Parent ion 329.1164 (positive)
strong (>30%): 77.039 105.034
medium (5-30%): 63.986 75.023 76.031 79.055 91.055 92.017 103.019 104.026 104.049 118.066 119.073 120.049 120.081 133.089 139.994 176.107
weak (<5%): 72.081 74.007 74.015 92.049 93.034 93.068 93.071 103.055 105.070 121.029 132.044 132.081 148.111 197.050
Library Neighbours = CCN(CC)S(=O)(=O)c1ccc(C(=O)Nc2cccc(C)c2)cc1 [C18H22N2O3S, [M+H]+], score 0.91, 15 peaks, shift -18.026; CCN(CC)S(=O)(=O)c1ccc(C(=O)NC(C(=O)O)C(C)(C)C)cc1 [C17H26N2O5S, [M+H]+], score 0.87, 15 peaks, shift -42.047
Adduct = [M+H]+
Candidate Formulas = C14H20N2O5S (-0.5 ppm), C12H14F2N6O3 (-1.3 ppm), C14H17FN2O6 (+6.3 ppm); 68 CHNOPSFCl formulas within 10 ppm
Formula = C14H20N2O5S
Precursor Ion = C14H21N2O5S+
Fragments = 105.034 C7H5O+; 104.026 C7H4O+; 92.017 C2H6NOS+; 77.039 C6H5+; 76.031 C6H4+
Rdbe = 6
Smiles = CCN(CC)S(=O)(=O)c1ccc(C(=O)NCC(=O)OC)cc1
Instrument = Bruker timsTOF Pro 2
Collision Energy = 60 eV
Ccs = 180.5
